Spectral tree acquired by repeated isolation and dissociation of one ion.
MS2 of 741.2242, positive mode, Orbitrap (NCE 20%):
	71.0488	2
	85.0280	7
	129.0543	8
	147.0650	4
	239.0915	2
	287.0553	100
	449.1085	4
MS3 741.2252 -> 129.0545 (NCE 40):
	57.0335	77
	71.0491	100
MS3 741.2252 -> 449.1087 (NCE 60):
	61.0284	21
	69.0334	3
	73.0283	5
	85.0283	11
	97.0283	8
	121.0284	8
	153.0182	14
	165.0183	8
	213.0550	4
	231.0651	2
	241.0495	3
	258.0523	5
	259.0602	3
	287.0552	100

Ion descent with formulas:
C33H41O19+ -(C27H32O16)-> C6H9O3+
C33H41O19+ -(C12H20O8)-> C21H21O11+
adduct: [M+H]+
formula: C33H40O19
smiles: CC1OC(OCC2OC(Oc3c(-c4ccc(O)cc4)oc4cc(O)cc(O)c4c3=O)C(OC3OC(C)C(O)C(O)C3O)C(O)C2O)C(O)C(O)C1O
name: Clitorin
